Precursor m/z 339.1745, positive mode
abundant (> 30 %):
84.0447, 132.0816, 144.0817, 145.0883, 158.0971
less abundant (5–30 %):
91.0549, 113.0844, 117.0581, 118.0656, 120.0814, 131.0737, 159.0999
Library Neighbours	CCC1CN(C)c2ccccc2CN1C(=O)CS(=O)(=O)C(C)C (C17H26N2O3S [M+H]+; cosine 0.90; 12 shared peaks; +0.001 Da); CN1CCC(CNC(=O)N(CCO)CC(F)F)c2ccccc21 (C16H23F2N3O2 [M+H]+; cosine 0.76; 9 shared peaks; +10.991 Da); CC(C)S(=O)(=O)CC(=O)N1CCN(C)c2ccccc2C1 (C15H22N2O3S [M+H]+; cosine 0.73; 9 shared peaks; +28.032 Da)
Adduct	[M+H]+
Neutral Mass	338.1664
Formula	C17H26N2O3S
Smiles	CN1CC(CC)N(C(=O)CS(=O)(=O)CCC)Cc2ccccc21
Instrument	Bruker timsTOF Pro 2
Collision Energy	60 eV
Ccs	174.6
